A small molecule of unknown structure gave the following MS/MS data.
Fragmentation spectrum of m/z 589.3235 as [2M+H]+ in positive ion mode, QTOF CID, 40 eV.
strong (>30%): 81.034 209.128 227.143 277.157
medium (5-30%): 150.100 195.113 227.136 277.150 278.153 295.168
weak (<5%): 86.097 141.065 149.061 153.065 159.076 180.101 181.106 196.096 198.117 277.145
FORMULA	C15H22N2O4
SMILES	CCC(C)(O)CNC(=O)C1CC(=O)N(Cc2ccco2)C1
NAME	1-[(furan-2-yl)methyl]-N-(2-hydroxy-2-methylbutyl)-5-oxopyrrolidine-3-carboxamide
